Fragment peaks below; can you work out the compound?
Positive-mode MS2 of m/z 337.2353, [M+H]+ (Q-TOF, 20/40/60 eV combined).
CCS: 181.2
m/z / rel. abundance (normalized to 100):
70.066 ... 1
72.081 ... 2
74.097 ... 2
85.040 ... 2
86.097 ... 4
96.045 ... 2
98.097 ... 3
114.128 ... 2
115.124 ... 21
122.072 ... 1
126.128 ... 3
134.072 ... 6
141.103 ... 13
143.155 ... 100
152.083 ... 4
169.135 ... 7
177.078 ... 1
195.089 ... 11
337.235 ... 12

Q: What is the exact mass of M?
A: 336.2274
Q: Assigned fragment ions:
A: 195.089 C8H11N4O2+; 169.135 C9H17N2O+; 143.155 C8H19N2+; 141.103 C7H13N2O+; 115.124 C6H15N2+
Q: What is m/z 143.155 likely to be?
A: C8H19N2+
Q: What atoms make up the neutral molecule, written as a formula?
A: C16H28N6O2
Q: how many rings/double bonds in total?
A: 6
Q: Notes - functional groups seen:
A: tertiary amine, urea, pyrrolidine
Q: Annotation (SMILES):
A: CCN(CC)C1CCN(C(=O)NCc2nnc(C3CCCO3)[nH]2)C1
Q: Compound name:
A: 3-(diethylamino)-N-{[5-(oxolan-2-yl)-4H-1,2,4-triazol-3-yl]methyl}pyrrolidine-1-carboxamide
